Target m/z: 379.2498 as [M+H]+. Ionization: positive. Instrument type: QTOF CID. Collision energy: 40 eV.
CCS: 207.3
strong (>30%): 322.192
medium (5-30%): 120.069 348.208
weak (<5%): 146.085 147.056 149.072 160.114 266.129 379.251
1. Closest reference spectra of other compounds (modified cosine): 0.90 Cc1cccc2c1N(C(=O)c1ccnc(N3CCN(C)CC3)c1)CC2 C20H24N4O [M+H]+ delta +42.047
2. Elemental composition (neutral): C23H30N4O
3. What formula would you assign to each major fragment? 348.208 C22H26N3O+, 322.192 C20H24N3O+, 266.129 C16H16N3O+, 160.114 C11H14N+, 120.069 C7H8N2+
4. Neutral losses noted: CH5N (methylamine) to 348.208
5. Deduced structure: c1cc2c(cc1C(C)(C)C)CCN2C(=O)c1ccnc(N2CCN(C)CC2)c1
